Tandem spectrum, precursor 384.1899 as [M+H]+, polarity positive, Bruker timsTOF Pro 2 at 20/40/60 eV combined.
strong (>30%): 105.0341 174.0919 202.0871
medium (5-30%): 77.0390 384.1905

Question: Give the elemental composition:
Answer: C19H24F3N3O2
Question: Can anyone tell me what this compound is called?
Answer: 1-(1-benzoylpyrrolidine-2-carbonyl)-4-(2,2,2-trifluoroethyl)-1,4-diazepane
Question: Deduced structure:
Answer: O=C(C1CCCN1C(=O)c1ccccc1)N1CCCN(CC(F)(F)F)CC1
